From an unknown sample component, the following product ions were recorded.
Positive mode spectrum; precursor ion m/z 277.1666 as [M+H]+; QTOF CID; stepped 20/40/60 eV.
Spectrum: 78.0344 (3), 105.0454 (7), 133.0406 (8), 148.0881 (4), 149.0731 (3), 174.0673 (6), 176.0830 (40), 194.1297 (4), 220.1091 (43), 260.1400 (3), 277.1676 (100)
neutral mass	276.1586
precursor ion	C14H21N4O2+
fragments	220.1091 C11H14N3O2+, 176.0830 C9H10N3O+, 174.0673 C9H8N3O+, 133.0406 C7H5N2O+, 105.0454 C6H5N2+
formula	C14H20N4O2
rdbe	7
groups	amide, primary amine, aniline nitrogen, pyridine, morpholine
smiles	c1(N2CCOCC2)ccc(NC(=O)C2(N)CC2)c(C)n1
